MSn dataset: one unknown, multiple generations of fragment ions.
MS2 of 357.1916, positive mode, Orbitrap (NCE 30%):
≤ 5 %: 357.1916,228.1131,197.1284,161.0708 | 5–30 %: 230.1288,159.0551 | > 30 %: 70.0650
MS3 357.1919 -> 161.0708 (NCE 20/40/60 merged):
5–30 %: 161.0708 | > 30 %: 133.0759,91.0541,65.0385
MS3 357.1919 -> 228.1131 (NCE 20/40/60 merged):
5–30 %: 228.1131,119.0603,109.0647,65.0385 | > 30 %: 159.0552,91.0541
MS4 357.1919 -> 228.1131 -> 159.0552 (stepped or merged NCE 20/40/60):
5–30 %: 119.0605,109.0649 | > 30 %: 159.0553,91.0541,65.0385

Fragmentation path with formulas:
C19H25N4O3+ -(C10H16N2O2)-> C9H9N2O+
C19H25N4O3+ -(C6H11NO2)-> C13H14N3O+ -(C4H7N)-> C9H7N2O+
1. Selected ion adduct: [M+H]+
2. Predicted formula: C19H24N4O3
3. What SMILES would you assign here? Cc1cccc(-c2noc(C3CCCN3C(=O)NCC3CCCO3)n2)c1
4. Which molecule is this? 2-[3-(3-METHYLPHENYL)-1,2,4-OXADIAZOL-5-YL]-N-[(OXOLAN-2-YL)METHYL]PYRROLIDINE-1-CARBOXAMIDE
